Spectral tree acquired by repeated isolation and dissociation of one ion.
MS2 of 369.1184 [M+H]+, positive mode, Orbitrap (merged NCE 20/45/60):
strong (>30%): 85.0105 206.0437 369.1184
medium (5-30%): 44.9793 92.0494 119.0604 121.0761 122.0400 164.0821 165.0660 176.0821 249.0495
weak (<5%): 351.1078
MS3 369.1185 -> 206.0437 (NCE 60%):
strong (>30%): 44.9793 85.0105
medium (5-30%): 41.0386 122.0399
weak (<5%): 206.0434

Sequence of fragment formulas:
C19H18FN4OS+ -(C8H9N3O)-> C11H9FNS+
1. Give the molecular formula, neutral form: C19H17FN4OS
2. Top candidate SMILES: O=C(NCCc1csc(-c2ccc(F)cc2)n1)c1cc2c(nn1)CCC2
